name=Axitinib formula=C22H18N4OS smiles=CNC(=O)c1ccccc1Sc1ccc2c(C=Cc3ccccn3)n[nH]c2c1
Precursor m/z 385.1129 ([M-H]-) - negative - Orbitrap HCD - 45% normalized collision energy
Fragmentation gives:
Large:
249.113	234.090
Medium:
326.074	251.051	252.059	328.090
Small:
222.037	250.043	247.098	236.081	354.069	109.011
